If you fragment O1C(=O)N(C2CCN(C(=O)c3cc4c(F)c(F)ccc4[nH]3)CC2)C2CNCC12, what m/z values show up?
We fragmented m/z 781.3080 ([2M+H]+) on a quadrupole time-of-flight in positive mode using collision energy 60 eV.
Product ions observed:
big peaks (> 30 %): m/z 212.138
mid-size peaks (5–30 %): m/z 110.061 194.130
small peaks (≤ 5 %): m/z 171.077 239.119
CCS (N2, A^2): 262.0
